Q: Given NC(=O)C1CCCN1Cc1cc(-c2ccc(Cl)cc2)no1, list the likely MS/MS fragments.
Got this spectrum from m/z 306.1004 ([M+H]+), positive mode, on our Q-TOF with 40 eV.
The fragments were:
Ion m/z	relative abundance	assignment
70.066	6	C4H8N+
77.039	9	C6H5+
79.055	17	C6H7+
82.066	51	C5H8N+
94.066	9	C6H8N+
96.082	8	C6H10N+
106.066	78
111.000	17	C6H4Cl+
130.066	6	C9H8N+
138.011	17
139.003	9
164.027	100	C9H7ClN+
166.042	6	C9H9ClN+
178.006	9	C9H5ClNO+
190.042	6
192.022	41	C10H7ClNO+
204.058	14
206.074	8
233.085	65	C13H14ClN2+
261.079	15	C14H14ClN2O+
CCS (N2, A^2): 176.7
